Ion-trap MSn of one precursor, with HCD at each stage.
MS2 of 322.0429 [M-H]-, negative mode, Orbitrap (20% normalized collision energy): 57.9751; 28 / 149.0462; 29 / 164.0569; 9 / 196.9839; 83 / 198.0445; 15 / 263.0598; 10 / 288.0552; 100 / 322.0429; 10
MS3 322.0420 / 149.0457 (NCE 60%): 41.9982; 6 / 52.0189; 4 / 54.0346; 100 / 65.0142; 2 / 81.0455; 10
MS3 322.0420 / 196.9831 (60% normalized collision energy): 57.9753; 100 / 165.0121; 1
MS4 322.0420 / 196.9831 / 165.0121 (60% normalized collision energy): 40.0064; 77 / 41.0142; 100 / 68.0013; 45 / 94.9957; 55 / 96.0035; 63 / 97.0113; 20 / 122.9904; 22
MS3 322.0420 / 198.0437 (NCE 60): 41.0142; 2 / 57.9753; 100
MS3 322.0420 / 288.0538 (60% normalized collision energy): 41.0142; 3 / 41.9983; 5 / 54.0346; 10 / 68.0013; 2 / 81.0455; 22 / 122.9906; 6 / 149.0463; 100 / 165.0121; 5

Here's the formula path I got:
C12H12N5O2S2-, minus H2S gives C12H10N5O2S-
FORMULA	C12H13N5O2S2
SMILES	Cn1nccc1C(=O)NC(=S)NNC(=O)Cc1cccs1
